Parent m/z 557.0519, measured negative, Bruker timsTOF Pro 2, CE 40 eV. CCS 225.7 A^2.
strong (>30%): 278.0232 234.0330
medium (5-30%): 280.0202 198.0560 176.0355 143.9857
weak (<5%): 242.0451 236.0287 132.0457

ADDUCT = [2M-H]-
FORMULA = C13H10ClNO4
SMILES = O=C(O)c1cccc(CNC(=O)c2ccc(Cl)o2)c1
